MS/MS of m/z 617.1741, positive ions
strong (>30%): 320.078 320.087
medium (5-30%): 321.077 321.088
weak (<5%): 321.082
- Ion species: [2M+Na]+
- Anyone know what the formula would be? C16H12FN3O2
- Instrument: Bruker timsTOF Pro 2
- CE: 20 eV
- CCS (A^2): 229.7
